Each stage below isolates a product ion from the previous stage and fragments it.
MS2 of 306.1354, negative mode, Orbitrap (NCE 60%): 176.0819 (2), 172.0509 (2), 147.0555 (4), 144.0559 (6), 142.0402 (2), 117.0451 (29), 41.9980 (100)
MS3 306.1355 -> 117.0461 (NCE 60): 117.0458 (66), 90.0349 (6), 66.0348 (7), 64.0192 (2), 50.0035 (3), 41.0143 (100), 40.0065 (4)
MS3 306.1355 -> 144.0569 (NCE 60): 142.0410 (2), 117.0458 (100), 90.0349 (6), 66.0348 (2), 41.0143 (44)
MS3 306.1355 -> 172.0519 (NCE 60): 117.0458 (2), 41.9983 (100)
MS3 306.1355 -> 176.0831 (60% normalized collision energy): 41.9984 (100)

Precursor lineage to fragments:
C17H16N5O- -(C10H11N3O)-> C7H5N2-
C17H16N5O- -(C9H10N2O)-> C8H6N3-
C17H16N5O- -(C8H10N2)-> C9H6N3O-
C17H16N5O- -(C8H6N2)-> C9H10N3O-
What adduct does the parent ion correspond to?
[M-H]-
Which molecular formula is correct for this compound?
C17H17N5O
Can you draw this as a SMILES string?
Cc1cc(C(=O)NCc2nc3ccccc3[nH]2)nc(C2CC2)n1
